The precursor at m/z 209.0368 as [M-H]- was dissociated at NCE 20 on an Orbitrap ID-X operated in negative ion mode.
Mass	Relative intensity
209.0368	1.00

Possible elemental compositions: C9H7FN2O3 (0.0 ppm), C7H9F3N2S (+1.1 ppm), C10H11O3P (-2.4 ppm), C11H11ClO2 (-3.2 ppm); 5 CHNOPSFCl formulas within 5 ppm
What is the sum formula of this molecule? C11H11ClO2
